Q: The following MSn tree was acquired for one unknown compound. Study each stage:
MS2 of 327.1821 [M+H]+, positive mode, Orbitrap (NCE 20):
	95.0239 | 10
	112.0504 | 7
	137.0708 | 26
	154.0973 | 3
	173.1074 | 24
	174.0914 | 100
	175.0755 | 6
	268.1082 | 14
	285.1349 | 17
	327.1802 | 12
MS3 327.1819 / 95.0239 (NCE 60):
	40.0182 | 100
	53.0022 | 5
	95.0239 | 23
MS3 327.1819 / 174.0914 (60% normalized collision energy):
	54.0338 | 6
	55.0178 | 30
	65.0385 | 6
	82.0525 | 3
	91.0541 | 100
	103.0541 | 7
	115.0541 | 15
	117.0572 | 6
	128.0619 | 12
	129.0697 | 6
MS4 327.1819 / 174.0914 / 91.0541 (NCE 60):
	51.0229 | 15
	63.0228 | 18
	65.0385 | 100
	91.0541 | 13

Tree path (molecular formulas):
C18H23N4O2+, minus C14H20N2O gives C4H3N2O+
C18H23N4O2+, minus C7H11N3O gives C11H12NO+, minus C4H5NO gives C7H7+
- Which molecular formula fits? C18H22N4O2
- Output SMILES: CC(C)n1nccc1C(=O)NC1CCC(=O)NC1c1ccccc1
